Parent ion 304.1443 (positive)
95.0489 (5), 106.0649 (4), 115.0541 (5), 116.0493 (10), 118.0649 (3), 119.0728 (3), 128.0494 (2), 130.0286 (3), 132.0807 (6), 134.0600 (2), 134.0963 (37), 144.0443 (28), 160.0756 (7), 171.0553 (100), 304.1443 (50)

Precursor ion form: [M+H]+. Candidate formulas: C19H17N3O (-0.5 ppm), C9H15F2N9O (+0.9 ppm), C10H23ClFN3O4 (+3.0 ppm); 14 CHNOPSFCl formulas within 5 ppm. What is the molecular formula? C19H17N3O. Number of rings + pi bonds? 13. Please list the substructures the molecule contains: amide; benzene ring; pyrazole. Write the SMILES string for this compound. CC1CN(C(=O)c2cn[nH]c2-c2ccccc2)c2ccccc21. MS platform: Orbitrap ID-X. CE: merged NCE 20/30/60.
